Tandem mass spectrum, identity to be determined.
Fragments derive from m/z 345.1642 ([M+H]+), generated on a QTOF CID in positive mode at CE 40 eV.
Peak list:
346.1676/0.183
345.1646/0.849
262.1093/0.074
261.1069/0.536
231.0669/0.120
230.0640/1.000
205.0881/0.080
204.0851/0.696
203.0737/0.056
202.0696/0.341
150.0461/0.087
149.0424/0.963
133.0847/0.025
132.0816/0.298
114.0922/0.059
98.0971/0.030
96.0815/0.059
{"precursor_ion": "C19H25N2O2S+", "formula": "C19H24N2O2S", "rdbe": "9", "groups": "amide; alcohol; benzene ring; thiazole", "smiles": "Cc1ccc(-c2nc(C)c(C(=O)N(C)C3CCCC3O)s2)c(C)c1"}
